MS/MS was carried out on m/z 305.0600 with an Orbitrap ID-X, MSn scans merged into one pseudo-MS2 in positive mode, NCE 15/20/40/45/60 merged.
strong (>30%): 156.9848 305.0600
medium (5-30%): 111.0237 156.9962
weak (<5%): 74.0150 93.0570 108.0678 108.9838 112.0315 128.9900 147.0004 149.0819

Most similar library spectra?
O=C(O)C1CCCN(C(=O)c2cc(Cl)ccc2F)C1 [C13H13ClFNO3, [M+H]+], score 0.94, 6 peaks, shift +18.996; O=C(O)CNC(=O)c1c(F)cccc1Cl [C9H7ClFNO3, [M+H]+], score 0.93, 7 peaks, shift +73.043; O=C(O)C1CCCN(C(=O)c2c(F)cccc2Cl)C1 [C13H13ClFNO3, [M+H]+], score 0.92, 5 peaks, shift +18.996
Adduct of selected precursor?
[M+H]+
Determine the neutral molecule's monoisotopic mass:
304.0527
Give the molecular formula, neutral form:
C14H10ClFN4O
SMILES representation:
Cc1ccn2c(NC(=O)c3cc(F)ccc3Cl)nnc2c1
Title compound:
2-chloro-5-fluoro-N-{7-methyl-[1,2,4]triazolo[4,3-a]pyridin-3-yl}benzamide
